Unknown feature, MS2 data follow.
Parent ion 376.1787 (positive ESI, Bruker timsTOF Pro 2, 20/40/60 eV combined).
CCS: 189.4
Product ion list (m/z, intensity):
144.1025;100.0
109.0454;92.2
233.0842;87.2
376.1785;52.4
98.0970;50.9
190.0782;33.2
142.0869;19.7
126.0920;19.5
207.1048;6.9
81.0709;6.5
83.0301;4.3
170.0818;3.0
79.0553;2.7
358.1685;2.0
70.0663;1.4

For [M+H]+ the neutral molecule weighs 376.1787 - 1.0073 = 375.1714.
Of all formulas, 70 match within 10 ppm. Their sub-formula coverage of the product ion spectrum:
C15H23F2N5O4 -1.0 ppm, 100%
C18H22FN5O3 +2.0 ppm, 100%
C12H23FN9O2P +4.8 ppm, 100%
C17H26FNO7 +5.6 ppm, 92%
Candidates C18H22FN5O3 and C15H23F2N5O4 explain the spectrum equally; C18H22FN5O3 is correct (+2.0 ppm, RDBE 10).
So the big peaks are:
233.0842 C11H10FN4O+, loss of C7H13NO2
190.0782 C10H9FN3+, loss of C8H14N2O3
144.1025 C7H14NO2+, loss of C11H9FN4O
109.0454 C7H6F+, loss of C11H17N5O3; fluorobenzyl
98.0970 C6H12N+, loss of C12H11FN4O3
Assign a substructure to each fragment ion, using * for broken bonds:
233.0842 *C(=O)NCc1ncn(Cc2cccc(F)c2)n1
190.0782 *Cc1ncn(Cc2cccc(F)c2)n1
144.1025 *N1CC(C)CC(C(=O)O)C1
109.0454 *Cc1cccc(F)c1
On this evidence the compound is 1-[({1-[(3-fluorophenyl)methyl]-1H-1,2,4-triazol-3-yl}methyl)carbamoyl]-5-methylpiperidine-3-carboxylic acid (C18H22FN5O3), SMILES CC1CC(C(=O)O)CN(C(=O)NCc2ncn(Cc3cccc(F)c3)n2)C1.
